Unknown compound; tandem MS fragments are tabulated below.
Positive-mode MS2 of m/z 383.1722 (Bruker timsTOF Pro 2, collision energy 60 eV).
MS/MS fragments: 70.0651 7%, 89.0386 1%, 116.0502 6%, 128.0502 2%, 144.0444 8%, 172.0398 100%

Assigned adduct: [M+H]+. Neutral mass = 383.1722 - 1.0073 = 382.1649 Da.
Candidates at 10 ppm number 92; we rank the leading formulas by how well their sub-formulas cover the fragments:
C13H22N10O2S +0.3 ppm, 100%
C17H23FN4O5 -0.8 ppm, 100%
C20H22N4O4 +2.1 ppm, 100%
C18H27N2O5P -2.2 ppm, 100%
Result: C20H22N4O4 (+2.1 ppm, RDBE 12). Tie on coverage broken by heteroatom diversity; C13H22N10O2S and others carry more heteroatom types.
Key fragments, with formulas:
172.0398 C10H6NO2+, loss of C10H17N3O2
144.0444 C9H6NO+, loss of C11H17N3O3
116.0502 C8H6N+, loss of C12H17N3O4
70.0651 C4H8N+, loss of C16H15N3O4; pyrrolinium (proline/pyrrolidine immonium)
Suggested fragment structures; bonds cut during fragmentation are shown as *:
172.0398 *C(=O)c1cnc2ccccc2c1O
144.0444 *c1cnc2ccccc2c1O
70.0651 *C1CCCN1*
Assigned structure c1cccc2ncc(C(=O)NCC(=O)N3CCCC3C(=O)NC3CC3)c(O)c12; molecular formula C20H22N4O4.
